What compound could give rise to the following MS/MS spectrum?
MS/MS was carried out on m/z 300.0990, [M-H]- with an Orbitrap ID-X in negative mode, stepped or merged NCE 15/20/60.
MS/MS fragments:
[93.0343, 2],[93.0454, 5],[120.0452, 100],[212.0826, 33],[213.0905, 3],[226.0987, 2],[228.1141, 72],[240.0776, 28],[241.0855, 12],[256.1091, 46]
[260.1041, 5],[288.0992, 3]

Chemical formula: C15H15N3O4. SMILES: N(C(=O)c1cc(C)ncn1)C(C(=O)O)c1ccc(OC)cc1.
